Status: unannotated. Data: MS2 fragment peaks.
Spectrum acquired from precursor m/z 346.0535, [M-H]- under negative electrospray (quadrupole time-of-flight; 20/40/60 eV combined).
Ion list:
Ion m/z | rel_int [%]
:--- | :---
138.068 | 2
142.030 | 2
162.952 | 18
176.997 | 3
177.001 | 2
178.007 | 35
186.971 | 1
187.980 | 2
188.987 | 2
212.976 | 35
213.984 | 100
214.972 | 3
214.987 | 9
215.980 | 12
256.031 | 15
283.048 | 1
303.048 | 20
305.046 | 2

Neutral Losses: CHNO (isocyanic acid) to 303.048
Formula: C14H16Cl2FN3O2
Groups: amide; urea; benzene ring; pyrrolidine; aryl fluoride; aryl chloride
Smiles: CC(NC(=O)C1CCCN1C(N)=O)c1cc(Cl)cc(Cl)c1F
